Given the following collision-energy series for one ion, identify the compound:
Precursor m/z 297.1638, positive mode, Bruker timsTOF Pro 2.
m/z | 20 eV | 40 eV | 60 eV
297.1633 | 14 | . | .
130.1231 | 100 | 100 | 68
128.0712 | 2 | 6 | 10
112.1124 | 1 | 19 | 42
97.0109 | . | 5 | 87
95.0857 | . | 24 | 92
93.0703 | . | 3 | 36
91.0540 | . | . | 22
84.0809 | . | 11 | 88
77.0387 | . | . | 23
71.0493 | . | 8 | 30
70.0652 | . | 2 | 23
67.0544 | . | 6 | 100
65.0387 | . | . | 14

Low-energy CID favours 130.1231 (C7H16NO+), whereas high-energy CID favours 67.0544 (C5H7+).
Adduct: [M+H]+
Fragments: 130.1231 C7H16NO+; 128.0712 C6H10NO2+; 112.1124 C7H14N+; 97.0109 C5H5S+; 95.0857 C7H11+; 93.0703 C7H9+; 91.0540 C7H7+; 84.0809 C5H10N+
Formula: C15H24N2O2S
Smiles: O=C(NCCCc1cccs1)N1CCCCC1CCO
